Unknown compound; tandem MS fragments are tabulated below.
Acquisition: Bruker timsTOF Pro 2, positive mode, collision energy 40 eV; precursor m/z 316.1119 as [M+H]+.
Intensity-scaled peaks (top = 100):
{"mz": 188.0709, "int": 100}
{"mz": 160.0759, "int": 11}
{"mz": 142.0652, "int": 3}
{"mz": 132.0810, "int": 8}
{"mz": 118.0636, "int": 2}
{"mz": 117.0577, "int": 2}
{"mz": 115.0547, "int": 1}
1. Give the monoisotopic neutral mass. 315.1041
2. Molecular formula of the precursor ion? C16H18N3O2S+
3. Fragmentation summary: 188.0709 C11H10NO2+, 160.0759 C10H10NO+, 132.0810 C9H10N+
4. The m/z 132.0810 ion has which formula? C9H10N+
5. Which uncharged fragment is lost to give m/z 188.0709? C5H8N2S
6. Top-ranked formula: C16H17N3O2S
7. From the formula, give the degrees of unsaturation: 10
8. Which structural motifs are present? amide, lactam, benzene ring, thiazole
9. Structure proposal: CN(Cc1nccs1)C(=O)c1ccc2c(c1)CCC(=O)N2C
